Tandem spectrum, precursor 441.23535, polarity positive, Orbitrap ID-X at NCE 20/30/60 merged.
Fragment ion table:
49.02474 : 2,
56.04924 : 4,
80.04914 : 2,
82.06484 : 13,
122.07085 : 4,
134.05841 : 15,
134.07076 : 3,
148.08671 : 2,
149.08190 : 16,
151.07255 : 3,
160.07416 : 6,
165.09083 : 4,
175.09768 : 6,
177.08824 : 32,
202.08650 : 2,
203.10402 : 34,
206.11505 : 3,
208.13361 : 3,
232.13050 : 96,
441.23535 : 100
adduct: [M+H]+
neutral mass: 440.2284
precursor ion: C21H29N8O3+
fragments: 232.13050 C10H14N7+; 203.10402 C9H11N6+; 177.08824 C7H9N6+
formula: C21H28N8O3
groups: amide, methoxy, tertiary amine, benzene ring, piperazine, pyrimidine
smiles: O(C)c1cc(CCNC(=O)CN2CCN(c3ncnc4c3nnn4C)CC2)ccc1OC
